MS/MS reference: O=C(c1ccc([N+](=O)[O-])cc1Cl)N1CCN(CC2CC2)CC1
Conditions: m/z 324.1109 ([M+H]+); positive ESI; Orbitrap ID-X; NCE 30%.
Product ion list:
55.0540 100
147.0913 8
183.9791 12
227.0217 13
253.0375 7
270.0638 30
282.0640 9
324.1105 10
